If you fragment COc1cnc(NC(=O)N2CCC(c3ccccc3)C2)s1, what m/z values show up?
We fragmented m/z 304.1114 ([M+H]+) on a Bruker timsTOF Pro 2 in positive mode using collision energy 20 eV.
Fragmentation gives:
+ up to 5%: 105.034 | ++ 5 to 30%: 174.093 [C11H12NO+] | +++ over 30%: 131.087 [C10H11+],148.113 [C10H14N+],157.008 [C5H5N2O2S+],304.112 [C15H18N3O2S+]
